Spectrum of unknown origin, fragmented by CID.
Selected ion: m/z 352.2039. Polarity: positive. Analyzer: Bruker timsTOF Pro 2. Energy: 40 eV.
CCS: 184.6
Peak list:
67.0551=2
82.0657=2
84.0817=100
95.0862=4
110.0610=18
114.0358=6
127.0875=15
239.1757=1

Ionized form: [M+H]+. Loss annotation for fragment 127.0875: C12H16FNO2. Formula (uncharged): C18H26FN3O3. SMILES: N(C(=O)N1CCC(Oc2ncccc2F)CC1)C1CCOC(CC)C1.
